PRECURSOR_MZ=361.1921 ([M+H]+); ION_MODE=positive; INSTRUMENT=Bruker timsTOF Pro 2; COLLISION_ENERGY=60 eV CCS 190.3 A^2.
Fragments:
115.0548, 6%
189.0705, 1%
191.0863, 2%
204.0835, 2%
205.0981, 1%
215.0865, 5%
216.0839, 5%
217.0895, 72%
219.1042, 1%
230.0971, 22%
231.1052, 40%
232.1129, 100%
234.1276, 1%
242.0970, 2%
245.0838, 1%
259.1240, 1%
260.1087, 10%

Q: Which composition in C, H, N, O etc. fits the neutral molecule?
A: C23H24N2O2
Q: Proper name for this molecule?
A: 2-(2-methyl-4-phenylquinolin-3-yl)-N-[(oxolan-2-yl)methyl]acetamide
Q: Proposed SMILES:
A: Cc1nc2ccccc2c(-c2ccccc2)c1CC(=O)NCC1CCCO1
